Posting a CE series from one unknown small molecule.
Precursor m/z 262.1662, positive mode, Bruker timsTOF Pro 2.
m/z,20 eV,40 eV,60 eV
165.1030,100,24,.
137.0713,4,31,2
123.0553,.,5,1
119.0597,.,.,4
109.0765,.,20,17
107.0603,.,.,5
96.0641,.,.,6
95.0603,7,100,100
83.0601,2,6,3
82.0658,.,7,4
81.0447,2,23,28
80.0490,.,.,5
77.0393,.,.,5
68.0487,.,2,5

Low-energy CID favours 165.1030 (C9H13N2O+), whereas high-energy CID favours 95.0603 (C5H7N2+).
Q: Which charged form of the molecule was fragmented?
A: [M+H]+
Q: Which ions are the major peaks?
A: 165.1030 C9H13N2O+; 137.0713 C7H9N2O+; 109.0765 C6H9N2+; 95.0603 C5H7N2+; 81.0447 C4H5N2+
Q: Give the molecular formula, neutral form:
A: C13H19N5O
Q: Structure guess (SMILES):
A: Cn1cc(C2OCCCC2NCc2cc[nH]n2)cn1
